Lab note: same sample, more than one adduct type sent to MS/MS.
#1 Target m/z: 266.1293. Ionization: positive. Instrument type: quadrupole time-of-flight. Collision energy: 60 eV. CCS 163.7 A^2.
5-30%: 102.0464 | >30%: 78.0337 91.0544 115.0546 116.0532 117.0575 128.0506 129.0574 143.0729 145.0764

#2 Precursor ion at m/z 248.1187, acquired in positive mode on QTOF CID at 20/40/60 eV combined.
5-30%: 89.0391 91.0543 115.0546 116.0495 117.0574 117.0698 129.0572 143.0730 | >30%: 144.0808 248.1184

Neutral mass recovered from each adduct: 265.1220 from 266.1293 as [M+H]+; 265.1220 from 248.1187 as [M+H-H2O]+.
{"formula": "C16H15N3O", "fragments": "from the [M+H-H2O]+ precursor, 144.0808 C10H10N+, 143.0730 C10H9N+, 129.0572 C9H7N+, 117.0574 C8H7N+, 115.0546 C9H7+", "smiles": "CCn1ccc2cc(NC(=O)c3ccccn3)ccc21"}
